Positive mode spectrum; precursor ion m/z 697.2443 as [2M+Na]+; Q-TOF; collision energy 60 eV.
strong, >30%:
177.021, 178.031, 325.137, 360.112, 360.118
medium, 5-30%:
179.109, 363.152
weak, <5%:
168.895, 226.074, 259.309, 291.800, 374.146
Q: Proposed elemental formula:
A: C16H20FN3O2S
Q: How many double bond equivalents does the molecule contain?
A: 8
Q: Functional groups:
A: amide, tertiary amine, pyrrolidine, thiophene
Q: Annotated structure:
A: Cc1cc(CN2CC(F)CC2CNC(=O)Cc2cccs2)on1
